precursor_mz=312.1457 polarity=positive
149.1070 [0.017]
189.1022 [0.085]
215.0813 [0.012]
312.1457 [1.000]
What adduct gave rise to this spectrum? [M+H]+. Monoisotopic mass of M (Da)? 311.1382. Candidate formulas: C16H17N5O2 (+0.6 ppm), C8H18F5N5O2 (+1.1 ppm), C13H26FNO2S2 (-1.5 ppm), C10H23Cl2N7 (-2.5 ppm); 14 CHNOPSFCl formulas within 5 ppm. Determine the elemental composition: C16H17N5O2. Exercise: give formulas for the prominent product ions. 189.1022 C11H13N2O+. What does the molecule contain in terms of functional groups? amide, methoxy, benzene ring, pyrazole. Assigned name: 3-(4-methoxyphenyl)-1-methyl-N-(1-methyl-1H-pyrazol-4-yl)-1H-pyrazole-5-carboxamide. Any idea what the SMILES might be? COc1ccc(-c2cc(C(=O)Nc3cnn(C)c3)n(C)n2)cc1. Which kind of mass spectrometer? Orbitrap ID-X. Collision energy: NCE 20%.
